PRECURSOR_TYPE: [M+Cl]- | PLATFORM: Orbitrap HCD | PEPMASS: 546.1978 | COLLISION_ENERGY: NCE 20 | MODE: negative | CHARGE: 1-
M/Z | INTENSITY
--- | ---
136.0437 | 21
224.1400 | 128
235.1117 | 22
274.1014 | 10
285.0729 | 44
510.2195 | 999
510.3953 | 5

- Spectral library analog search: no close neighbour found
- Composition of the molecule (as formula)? C23H37N5O4S2
- Fragmentation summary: 510.2195 C23H36N5O4S2-, 224.1400 C11H18N3O2-
- Give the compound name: Litronesib
- Tentative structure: CCNCCS(=O)(=O)NCC1(c2ccccc2)SC(NC(=O)C(C)(C)C)=NN1C(=O)C(C)(C)C
